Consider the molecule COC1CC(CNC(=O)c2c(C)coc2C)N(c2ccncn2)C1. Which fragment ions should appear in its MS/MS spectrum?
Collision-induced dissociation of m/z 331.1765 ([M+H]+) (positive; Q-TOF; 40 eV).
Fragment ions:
96.0562 | 2 (C4H6N3+); 120.0577 | 4; 123.0449 | 100 (C7H7O2+); 137.0590 | 4 (C8H9O2+); 152.0827 | 5 (C7H10N3O+); 160.0875 | 13 (C9H10N3+); 192.1139 | 7 (C10H14N3O+)
